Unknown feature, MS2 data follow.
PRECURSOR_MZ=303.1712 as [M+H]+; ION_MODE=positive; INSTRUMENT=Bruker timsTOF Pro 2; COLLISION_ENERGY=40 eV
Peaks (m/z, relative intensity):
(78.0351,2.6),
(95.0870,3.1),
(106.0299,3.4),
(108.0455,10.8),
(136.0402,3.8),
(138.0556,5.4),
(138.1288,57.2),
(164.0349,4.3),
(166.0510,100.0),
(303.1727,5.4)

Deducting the [M+H]+ adduct from the precursor gives 303.1712 - 1.0073 = 302.1639 Da.
Formula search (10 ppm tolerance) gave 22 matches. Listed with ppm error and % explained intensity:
C10H22N8OS +0.6 ppm, 100%
C17H22N2O3 +2.9 ppm, 100%
C12H23ClN6O +5.7 ppm, 98%
C11H23N6O2P +6.3 ppm, 100%
C10H19FN8O2 +8.0 ppm, 100%
Coverage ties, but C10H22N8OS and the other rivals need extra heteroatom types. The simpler C17H22N2O3 is right (+2.9 ppm; RDBE 8).
Breaking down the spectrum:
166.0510 C8H8NO3+, loss of C9H15N
164.0349 C8H6NO3+, loss of C9H17N
138.1288 C9H16N+, loss of C8H7NO3
138.0556 C7H8NO2+, loss of C10H15NO
136.0402 C7H6NO2+, loss of C10H17NO
108.0455 C6H6NO+, loss of C11H17NO2
106.0299 C6H4NO+, loss of C11H19NO2
95.0870 C7H11+, loss of C10H12N2O3
Fragment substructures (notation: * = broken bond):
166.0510 *C(=O)c1cncc(C(=O)OC)c1
164.0349 *C(=O)c1cncc(C(=O)OC)c1
138.1288 *N1CCC2(CCCCC2)C1
138.0556 *c1cncc(C(=O)OC)c1
These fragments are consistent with methyl 5-{2-azaspiro[4.5]decane-2-carbonyl}pyridine-3-carboxylate, C17H22N2O3 (COC(=O)c1cncc(C(=O)N2CCC3(CCCCC3)C2)c1).
